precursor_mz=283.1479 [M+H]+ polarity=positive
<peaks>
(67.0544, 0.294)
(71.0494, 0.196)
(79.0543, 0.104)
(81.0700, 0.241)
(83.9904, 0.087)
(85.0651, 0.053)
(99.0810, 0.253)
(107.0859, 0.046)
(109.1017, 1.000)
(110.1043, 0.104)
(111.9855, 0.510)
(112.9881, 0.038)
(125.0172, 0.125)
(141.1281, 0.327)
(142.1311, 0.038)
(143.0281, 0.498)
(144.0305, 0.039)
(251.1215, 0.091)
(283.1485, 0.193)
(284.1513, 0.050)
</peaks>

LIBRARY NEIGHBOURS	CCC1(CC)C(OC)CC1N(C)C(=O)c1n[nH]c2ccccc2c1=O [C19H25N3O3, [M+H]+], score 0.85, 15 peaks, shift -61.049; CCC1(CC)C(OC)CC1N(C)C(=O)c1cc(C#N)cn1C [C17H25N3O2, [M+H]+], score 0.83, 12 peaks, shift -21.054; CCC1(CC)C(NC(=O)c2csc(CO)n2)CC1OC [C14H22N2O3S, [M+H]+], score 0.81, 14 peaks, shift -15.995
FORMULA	C14H22N2O2S
FRAGMENTS	143.0281 C5H7N2OS+; 141.1281 C9H17O+; 111.9855 C4H2NOS+; 109.1017 C8H13+; 67.0544 C5H7+
SMILES	C(=O)(c1cscn1)N(C)C1CC(OC)C1(CC)CC
INSTRUMENT	Bruker timsTOF Pro 2
COLLISION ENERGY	stepped 20/40/60 eV
CCS	162.7
